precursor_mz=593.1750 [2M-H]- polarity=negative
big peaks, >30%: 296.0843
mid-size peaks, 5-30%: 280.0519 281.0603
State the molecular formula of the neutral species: C16H12FN3O2
Instrument: Bruker timsTOF Pro 2
Energy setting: 20/40/60 eV combined
CCS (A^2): 240.1
